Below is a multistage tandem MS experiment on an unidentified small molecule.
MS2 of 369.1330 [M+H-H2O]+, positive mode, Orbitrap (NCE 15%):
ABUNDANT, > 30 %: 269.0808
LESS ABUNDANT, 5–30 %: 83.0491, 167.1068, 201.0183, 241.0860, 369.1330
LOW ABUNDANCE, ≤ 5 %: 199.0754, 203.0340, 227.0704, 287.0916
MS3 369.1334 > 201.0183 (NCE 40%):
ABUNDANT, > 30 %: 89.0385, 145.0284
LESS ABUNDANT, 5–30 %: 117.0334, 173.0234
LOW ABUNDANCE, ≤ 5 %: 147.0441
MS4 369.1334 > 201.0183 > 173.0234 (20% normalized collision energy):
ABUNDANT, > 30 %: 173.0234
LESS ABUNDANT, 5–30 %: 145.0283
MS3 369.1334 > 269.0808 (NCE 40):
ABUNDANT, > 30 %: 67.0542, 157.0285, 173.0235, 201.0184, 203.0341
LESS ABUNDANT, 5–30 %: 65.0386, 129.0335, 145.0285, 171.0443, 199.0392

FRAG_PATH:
C21H21O6+ -(C10H16O2)-> C11H5O4+ -(CO)-> C10H5O3+
C21H21O6+ -(C5H8O2)-> C16H13O4+
Formula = C21H22O7
Smiles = CC=C(C)C(=O)OC(C)(C)C(O)COc1c2occc2cc2ccc(=O)oc12
Name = [3-hydroxy-2-methyl-4-(7-oxofuro[3,2-g]chromen-9-yl)oxybutan-2-yl] (Z)-2-methylbut-2-enoate
